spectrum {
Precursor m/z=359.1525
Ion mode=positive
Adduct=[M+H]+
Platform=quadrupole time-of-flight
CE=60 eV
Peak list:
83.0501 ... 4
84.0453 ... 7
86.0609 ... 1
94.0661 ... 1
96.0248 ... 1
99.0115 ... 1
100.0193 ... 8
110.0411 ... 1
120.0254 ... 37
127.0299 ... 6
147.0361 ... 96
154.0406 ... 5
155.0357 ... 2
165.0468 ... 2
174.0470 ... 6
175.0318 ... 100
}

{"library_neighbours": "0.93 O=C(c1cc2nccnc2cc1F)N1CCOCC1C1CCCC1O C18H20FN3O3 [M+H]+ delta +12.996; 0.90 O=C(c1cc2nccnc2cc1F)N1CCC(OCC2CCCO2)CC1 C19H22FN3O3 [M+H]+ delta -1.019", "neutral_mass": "358.1441", "formula": "C18H19FN4O3", "fragments": "175.0318 C9H4FN2O+, 174.0470 C9H5FN3+, 147.0361 C8H4FN2+, 84.0453 C4H6NO+, 83.0501 C5H7O+", "smiles": "O=C(NC1CCN(C2CCOCC2)C1=O)c1cc2nccnc2cc1F", "name": "7-fluoro-N-[1-(oxan-4-yl)-2-oxopyrrolidin-3-yl]quinoxaline-6-carboxamide"}
